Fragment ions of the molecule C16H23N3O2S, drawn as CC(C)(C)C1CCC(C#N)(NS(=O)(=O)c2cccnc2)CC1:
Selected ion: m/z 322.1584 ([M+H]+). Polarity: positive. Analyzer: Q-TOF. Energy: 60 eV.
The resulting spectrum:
78.0345 : 19, 79.0424 : 100, 81.0706 : 4, 95.0859 : 6, 96.0450 : 27, 144.0127 : 2, 159.0230 : 51
